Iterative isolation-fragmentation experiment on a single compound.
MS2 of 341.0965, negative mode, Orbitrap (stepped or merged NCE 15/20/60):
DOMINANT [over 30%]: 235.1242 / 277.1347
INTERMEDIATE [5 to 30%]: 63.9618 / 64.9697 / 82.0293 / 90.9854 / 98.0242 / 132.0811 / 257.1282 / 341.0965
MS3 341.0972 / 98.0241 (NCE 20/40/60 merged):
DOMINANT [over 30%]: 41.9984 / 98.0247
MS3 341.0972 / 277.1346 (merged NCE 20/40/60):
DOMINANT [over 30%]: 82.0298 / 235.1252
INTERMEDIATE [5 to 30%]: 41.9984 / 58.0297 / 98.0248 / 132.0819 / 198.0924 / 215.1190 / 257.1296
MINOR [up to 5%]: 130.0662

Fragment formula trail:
C15H18FN2O4S-, minus C11H14FNO2S gives C4H4NO2-
C15H18FN2O4S-, minus O2S gives C15H18FN2O2-
- What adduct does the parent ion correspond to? [M-H]-
- Write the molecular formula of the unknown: C15H19FN2O4S
- Top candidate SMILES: C(=O)(CNC(C)=O)N1CCC(c2ccccc2F)S(=O)(=O)CC1
